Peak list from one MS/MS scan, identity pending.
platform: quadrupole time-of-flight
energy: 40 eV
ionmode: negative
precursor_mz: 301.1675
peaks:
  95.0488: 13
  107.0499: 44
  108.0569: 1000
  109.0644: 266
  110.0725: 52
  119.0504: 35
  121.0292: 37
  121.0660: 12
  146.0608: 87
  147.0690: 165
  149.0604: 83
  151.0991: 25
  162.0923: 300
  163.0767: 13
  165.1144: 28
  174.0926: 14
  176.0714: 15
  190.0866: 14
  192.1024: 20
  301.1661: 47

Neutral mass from [M-H]-: 301.1675 + 1.0073 = 302.1748 Da.
Of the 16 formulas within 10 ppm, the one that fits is C16H22N4O2 (+1.7 ppm, RDBE 8).
Top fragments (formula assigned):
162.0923 C10H12NO-, loss of C6H9N3O
147.0690 C7H7N4-, loss of C9H14O2
146.0608 C9H8NO-, loss of C7H13N3O
109.0644 C7H9O-, loss of C9H12N4O
108.0569 C5H6N3-, loss of C11H15NO2
Cleavage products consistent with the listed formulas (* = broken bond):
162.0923 *c1cccc(C2CN(*)CCO2)c1
109.0644 *c1cccc(OC)c1
108.0569 *C(C)c1nc(C)n[nH]1
Taken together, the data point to COc1cccc(C2CN(C(C)c3nc(C)n[nH]3)CCO2)c1 (C16H22N4O2).
